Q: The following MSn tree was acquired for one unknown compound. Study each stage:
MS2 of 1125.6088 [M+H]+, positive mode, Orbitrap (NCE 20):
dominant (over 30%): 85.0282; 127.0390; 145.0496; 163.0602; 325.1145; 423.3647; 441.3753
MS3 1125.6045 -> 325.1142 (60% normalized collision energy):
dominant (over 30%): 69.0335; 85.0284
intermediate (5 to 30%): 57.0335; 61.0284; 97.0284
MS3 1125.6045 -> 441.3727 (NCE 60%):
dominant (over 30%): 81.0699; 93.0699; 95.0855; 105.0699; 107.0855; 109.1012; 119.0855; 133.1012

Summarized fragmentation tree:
C54H93O24+ -(C42H72O14)-> C12H21O10+
- Chemical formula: C54H92O24
- Compound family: Steroidal glycosides
- Pathway, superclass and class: Terpenoids > Triterpenoids
- Which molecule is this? Mogroside IV
- Structure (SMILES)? C1(O)C(OC2CCC3C(=CCC4C3(C)C(O)CC3(C)C(C(C)CCC(OC5OC(CO)C(O)C(O)C5OC5OC(CO)C(O)C(O)C5O)C(C)(C)O)CCC43C)C2(C)C)OC(COC2OC(CO)C(O)C(O)C2O)C(O)C1O
- Which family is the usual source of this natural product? Cucurbitaceae
